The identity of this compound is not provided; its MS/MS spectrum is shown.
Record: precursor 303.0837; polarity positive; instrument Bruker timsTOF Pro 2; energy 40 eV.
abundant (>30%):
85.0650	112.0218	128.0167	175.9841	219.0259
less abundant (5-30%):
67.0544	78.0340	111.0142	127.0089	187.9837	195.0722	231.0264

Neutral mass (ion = [M+H]+): 303.0837 - 1.0073 = 302.0764 Da.
At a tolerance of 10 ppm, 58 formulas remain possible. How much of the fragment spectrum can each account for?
C10H12F2N6OS +1.0 ppm, 100%
C12H18N2O3S2 +1.8 ppm, 100%
C8H17F2N4O2PS -4.5 ppm, 94%
C9H16F2N2O5S +5.4 ppm, 78%
Tie-break: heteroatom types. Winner C12H18N2O3S2 (+1.8 ppm, RDBE 5); runner-up C10H12F2N6OS needs more element kinds.
Formulas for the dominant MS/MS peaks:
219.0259 C7H11N2O2S2+, loss of C5H8O
175.9841 C5H6NO2S2+, loss of C7H13NO
112.0218 C5H6NS+, loss of C7H13NO3S
85.0650 C5H9O+, loss of C7H10N2O2S2
67.0544 C5H7+, loss of C7H12N2O3S2
Fragment-to-structure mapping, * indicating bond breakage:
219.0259 *Sc1ccc(S(=O)(=O)N(C)C)cn1
175.9841 *Sc1ccc(S(*)(=O)=O)cn1
112.0218 *Sc1ccc(*)cn1
85.0650 *CC1CCCO1
Pretty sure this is CN(C)S(=O)(=O)c1ccc(SCC2CCCO2)nc1 - formula checks out as C12H18N2O3S2.
The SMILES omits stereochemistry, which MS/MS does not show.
